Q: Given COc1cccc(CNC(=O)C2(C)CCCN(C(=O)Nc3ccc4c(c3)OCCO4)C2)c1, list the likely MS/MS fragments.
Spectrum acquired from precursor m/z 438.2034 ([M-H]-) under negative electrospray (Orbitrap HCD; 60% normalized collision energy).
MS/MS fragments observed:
120.0456 5
177.0798 5
192.1034 63
246.1379 3
261.1614 100
